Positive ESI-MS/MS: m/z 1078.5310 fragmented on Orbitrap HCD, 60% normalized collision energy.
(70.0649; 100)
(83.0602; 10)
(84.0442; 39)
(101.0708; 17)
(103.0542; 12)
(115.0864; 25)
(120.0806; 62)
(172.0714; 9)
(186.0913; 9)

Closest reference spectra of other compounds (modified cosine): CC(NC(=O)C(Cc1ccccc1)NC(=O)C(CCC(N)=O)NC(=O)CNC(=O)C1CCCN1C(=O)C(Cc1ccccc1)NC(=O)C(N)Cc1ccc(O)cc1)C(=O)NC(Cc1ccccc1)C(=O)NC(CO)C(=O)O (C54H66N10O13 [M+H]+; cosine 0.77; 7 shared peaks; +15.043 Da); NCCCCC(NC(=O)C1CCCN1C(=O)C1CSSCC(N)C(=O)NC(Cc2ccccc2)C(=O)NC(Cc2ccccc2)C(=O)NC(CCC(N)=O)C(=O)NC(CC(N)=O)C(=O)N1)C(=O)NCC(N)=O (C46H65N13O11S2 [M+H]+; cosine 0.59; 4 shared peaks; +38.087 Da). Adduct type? [M+H]+. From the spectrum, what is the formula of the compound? C50H71N13O14. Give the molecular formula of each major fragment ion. 120.0806 C8H10N+, 103.0542 C8H7+, 70.0649 C4H8N+. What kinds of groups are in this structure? carboxylic acid, amide, primary amine, benzene ring, pyrrolidine. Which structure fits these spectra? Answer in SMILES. CCC(C)C(NC(=O)C(Cc1ccccc1)NC(=O)C(CCC(N)=O)NC(=O)CNC(=O)C(CC(N)=O)NC(=O)C(CCC(N)=O)NC(=O)C1CCCN1C(=O)C(CCC(N)=O)NC(=O)C(N)Cc1ccccc1)C(=O)O. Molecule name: Nucleoprotein (396-404).
